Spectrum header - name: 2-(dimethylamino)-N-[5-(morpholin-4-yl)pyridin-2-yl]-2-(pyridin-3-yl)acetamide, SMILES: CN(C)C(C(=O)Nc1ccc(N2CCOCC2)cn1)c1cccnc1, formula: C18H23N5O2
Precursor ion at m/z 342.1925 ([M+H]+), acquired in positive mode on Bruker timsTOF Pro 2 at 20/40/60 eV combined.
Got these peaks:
(92.050, 25) [C6H6N+]
(119.061, 27) [C7H7N2+]
(135.093, 504) [C8H11N2+]
(163.087, 22) [C9H11N2O+]
(178.099, 71) [C9H12N3O+]
(182.073, 27) [C11H8N3+]
(184.088, 107) [C11H10N3+]
(185.095, 85)
(213.091, 30)
(269.141, 374) [C15H17N4O+]
(297.136, 1000) [C16H17N4O2+]
(342.194, 110) [C18H24N5O2+]
